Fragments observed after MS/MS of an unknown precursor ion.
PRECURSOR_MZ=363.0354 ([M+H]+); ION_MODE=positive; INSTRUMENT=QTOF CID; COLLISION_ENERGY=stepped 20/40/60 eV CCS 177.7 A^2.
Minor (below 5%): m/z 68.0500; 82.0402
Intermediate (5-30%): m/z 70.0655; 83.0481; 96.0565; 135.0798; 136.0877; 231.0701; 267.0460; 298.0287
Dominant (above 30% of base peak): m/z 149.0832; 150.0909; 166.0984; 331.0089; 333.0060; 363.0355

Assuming [M+H]+, subtracting the adduct gives 363.0354 - 1.0073 = 362.0281 Da for the neutral.
Mass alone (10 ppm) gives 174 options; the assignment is C12H15ClN4O3S2, error +2.0 ppm, RDBE 7.
Explained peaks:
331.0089 C11H12ClN4O2S2+, loss of methanol (CH4O)
298.0287 C11H12N3O3S2+, loss of CH4ClN
166.0984 C8H12N3O+, loss of C4H4ClNO2S2
136.0877 C7H10N3+, loss of C5H6ClNO3S2
96.0565 C4H6N3+, loss of C8H10ClNO3S2
82.0402 C3H4N3+, loss of C9H12ClNO3S2
70.0655 C4H8N+, loss of C8H8ClN3O3S2
Pretty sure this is Clc1ccc(S(=O)(=O)NC2CCCn3nc(COC)nc32)s1 - formula checks out as C12H15ClN4O3S2.
